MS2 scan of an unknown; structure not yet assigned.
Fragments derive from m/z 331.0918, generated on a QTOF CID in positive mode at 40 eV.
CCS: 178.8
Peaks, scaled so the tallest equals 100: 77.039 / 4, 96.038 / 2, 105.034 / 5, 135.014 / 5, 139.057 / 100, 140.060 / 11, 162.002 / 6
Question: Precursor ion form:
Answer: [M+H]+
Question: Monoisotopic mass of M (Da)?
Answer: 330.0838
Question: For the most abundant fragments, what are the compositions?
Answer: 135.014 C7H5NS+, 77.039 C6H5+
Question: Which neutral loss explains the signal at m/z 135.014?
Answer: C10H11FNO2
Question: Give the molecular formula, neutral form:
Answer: C17H15FN2O2S
Question: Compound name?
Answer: N-[(3-fluoro-4-methoxyphenyl)methyl]-N-methyl-1,3-benzothiazole-6-carboxamide
Question: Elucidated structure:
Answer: COc1ccc(CN(C)C(=O)c2ccc3ncsc3c2)cc1F
